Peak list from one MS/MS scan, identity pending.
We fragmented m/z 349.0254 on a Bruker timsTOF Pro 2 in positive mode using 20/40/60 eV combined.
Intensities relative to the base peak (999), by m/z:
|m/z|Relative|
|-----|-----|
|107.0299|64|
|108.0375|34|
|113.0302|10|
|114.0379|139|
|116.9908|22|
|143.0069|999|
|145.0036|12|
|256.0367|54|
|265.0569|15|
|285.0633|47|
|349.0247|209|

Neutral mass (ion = [M+H]+): 349.0254 - 1.0073 = 348.0181 Da.
141 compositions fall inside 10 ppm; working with C13H14ClFN2O2S2 (+3.4 ppm; RDBE 7).
Fragment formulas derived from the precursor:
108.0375 C7H5F+, loss of C6H10ClN2O2S2
107.0299 C7H4F+, loss of C6H11ClN2O2S2
Result: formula C13H14ClFN2O2S2, SMILES Cc1cnc(CCNS(=O)(=O)Cc2ccc(F)c(Cl)c2)s1
